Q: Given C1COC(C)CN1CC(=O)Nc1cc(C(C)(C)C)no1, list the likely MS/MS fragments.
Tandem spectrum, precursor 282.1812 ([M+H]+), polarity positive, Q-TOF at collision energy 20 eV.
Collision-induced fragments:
>30%: 114.0918 [C6H12NO+], 226.1196 [C10H16N3O3+], 282.1818 [C14H24N3O3+]. 5-30%: 142.0870 [C7H12NO2+], 159.1136 [C7H15N2O2+], 185.0928. <5%: 160.0978.
CCS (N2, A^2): 176.0
